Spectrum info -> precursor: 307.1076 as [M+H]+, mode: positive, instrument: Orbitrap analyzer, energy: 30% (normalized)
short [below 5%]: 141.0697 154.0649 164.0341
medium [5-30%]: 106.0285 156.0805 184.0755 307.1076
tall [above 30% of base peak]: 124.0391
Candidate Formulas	C18H14N2O3 (-0.4 ppm), C10H16ClFN6O2 (-1.3 ppm), C11H11FN8O2 (+4.7 ppm); 25 CHNOPSFCl formulas within 5 ppm
Formula	C18H14N2O3
Precursor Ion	C18H15N2O3+
Fragments	184.0755 C12H10NO+, 124.0391 C6H6NO2+, 106.0285 C6H4NO+
Smiles	O=C(COC(=O)c1cccnc1)Nc1ccc2ccccc2c1
